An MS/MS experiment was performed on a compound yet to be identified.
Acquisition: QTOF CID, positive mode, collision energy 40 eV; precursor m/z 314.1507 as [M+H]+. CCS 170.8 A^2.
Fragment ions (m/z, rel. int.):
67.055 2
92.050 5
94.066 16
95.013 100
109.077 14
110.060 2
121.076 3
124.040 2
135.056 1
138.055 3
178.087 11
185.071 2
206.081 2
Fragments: 178.087 C10H12NO2+; 138.055 C7H8NO2+; 109.077 C6H9N2+; 95.013 C5H3O2+; 94.066 C6H8N+; 92.050 C6H6N+
Formula: C17H19N3O3
Groups: amide; pyridine; piperidine; furan
Name: 1-(furan-2-carbonyl)-N-(4-methylpyridin-2-yl)piperidine-3-carboxamide
Smiles: o1cccc1C(=O)N1CCCC(C(=O)Nc2cc(C)ccn2)C1
